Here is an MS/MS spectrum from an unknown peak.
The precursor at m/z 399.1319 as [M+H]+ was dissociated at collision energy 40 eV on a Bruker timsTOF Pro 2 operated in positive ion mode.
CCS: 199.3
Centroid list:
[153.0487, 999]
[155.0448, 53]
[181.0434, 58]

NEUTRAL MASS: 398.1235
PRECURSOR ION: C20H23N4OS2+
FRAGMENTS: 181.0434 C8H9N2OS+, 153.0487 C7H9N2S+
FORMULA: C20H22N4OS2
RDBE: 12
GROUPS: amide, aniline nitrogen, benzene ring, pyrrolidine, thiazole
SMILES: O=C(Nc1nc(C)c(Cc2ccc(C)cc2)s1)C1CCCN1c1nccs1
